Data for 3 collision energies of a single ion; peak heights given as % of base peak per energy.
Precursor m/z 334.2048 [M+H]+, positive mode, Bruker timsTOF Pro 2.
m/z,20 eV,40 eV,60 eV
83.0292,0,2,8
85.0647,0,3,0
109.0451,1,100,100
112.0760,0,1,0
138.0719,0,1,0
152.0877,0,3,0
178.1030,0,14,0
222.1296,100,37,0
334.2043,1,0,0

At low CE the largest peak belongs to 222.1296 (C13H17FNO+); by high CE, 109.0451 (C7H6F+) is largest.
- Write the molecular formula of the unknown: C17H24FN5O
- Structure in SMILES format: CC(C)n1nnnc1CN(Cc1cccc(F)c1)CC1CCCO1
